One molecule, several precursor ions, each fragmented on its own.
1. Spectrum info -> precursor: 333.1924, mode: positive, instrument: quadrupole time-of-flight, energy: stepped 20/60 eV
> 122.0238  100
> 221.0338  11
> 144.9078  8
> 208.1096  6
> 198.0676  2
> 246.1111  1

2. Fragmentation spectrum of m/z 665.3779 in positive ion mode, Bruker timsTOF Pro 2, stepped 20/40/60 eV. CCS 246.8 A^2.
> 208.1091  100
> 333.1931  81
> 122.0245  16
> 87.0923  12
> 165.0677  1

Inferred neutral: 332.1851 from 333.1924 as [M+H]+, 332.1853 from 665.3779 as [2M+H]+
Question: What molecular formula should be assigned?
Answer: C17H24N4O3
Question: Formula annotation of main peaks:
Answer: from the [M+H]+ precursor, 208.1096 C10H14N3O2+; 122.0238 C6H4NO2+
Question: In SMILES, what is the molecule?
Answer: O=C(NC1CCCCC1)N1CCN(C(=O)c2ccc(O)nc2)CC1
